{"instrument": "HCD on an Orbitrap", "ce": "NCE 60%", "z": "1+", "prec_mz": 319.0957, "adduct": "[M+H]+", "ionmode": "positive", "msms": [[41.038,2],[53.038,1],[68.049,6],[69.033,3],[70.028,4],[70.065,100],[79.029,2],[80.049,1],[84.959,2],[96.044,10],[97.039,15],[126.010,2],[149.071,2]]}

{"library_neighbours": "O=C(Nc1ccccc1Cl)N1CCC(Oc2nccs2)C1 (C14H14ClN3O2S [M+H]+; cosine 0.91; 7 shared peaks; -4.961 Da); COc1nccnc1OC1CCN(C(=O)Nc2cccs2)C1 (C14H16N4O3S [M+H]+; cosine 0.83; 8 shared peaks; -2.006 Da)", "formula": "C15H15ClN4O2", "rdbe": "10", "groups": "urea, benzene ring, pyrrolidine, pyrimidine, aryl chloride", "smiles": "O=C(Nc1ccc(Cl)cc1)N1CCC(Oc2ccncn2)C1"}
